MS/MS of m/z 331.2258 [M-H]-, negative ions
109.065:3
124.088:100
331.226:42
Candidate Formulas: C14H29FN6O2 (-1.6 ppm), C17H28N6O (+1.9 ppm), C15H33N4O2P (-3.1 ppm), C19H37ClS (+7.9 ppm), C18H33FO4 (-9.7 ppm); 15 CHNOPSFCl formulas within 10 ppm
Formula: C17H28N6O
Fragments: 124.088 C6H10N3-
Smiles: CCc1cc(NC(=O)NC(C)c2cn(C(C)(C)C)nc2C)n(C)n1
Name: 1-[1-(1-tert-butyl-3-methyl-1H-pyrazol-4-yl)ethyl]-3-(3-ethyl-1-methyl-1H-pyrazol-5-yl)urea
Instrument: Bruker timsTOF Pro 2
Collision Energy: 20 eV
Ccs: 195.8
